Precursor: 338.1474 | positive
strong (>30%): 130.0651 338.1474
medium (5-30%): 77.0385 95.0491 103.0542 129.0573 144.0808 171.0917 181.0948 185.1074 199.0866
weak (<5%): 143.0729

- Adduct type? [M+H]+
- Neutral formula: C17H18F3N3O
- Interpreted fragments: 199.0866 C12H11N2O+, 185.1074 C12H13N2+, 181.0948 C7H12F3N2+, 171.0917 C11H11N2+, 130.0651 C9H8N+, 129.0573 C9H7N+, 95.0491 C6H7O+, 77.0385 C6H5+
- Output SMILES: CC1CN(C(=O)c2ccnc3ccccc23)CCN1CC(F)(F)F
- Which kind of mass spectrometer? Orbitrap ID-X, MSn scans merged into one pseudo-MS2
- CE: stepped or merged NCE 20/40/45/60
